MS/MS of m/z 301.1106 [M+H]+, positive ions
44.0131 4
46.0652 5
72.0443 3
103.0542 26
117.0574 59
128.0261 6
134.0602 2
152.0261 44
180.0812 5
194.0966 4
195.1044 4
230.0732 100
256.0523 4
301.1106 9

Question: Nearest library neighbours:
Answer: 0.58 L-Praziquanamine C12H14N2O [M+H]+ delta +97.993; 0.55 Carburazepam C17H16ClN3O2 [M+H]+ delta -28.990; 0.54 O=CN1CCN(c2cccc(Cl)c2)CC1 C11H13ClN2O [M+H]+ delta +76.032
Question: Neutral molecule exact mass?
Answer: 300.1029
Question: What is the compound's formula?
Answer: C17H17ClN2O
Question: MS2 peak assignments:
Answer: 230.0732 C14H13ClN+; 152.0261 C8H7ClN+; 117.0574 C8H7N+
Question: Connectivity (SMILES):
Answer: CCN=C1Nc2ccc(Cl)cc2C(C)(c2ccccc2)O1
Question: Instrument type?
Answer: Orbitrap ID-X
Question: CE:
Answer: stepped or merged NCE 20/30/60
